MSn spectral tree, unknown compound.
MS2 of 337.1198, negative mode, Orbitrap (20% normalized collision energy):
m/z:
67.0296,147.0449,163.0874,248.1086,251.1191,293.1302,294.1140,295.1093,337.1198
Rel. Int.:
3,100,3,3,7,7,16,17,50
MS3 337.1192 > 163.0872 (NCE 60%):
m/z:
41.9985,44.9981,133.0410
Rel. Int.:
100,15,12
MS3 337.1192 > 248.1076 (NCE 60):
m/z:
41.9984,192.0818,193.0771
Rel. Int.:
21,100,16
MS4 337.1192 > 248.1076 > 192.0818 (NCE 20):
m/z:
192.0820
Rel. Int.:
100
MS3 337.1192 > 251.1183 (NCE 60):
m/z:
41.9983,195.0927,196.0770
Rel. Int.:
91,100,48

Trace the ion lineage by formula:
C19H17N2O4- -(C10H6O3)-> C9H11N2O-
C19H17N2O4- -(C3H2O3)-> C16H15N2O-
adduct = [M-H]-
formula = C19H18N2O4
smiles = CCC(=O)Nc1ccc(NC(=O)CC2OC(=O)c3ccccc32)cc1
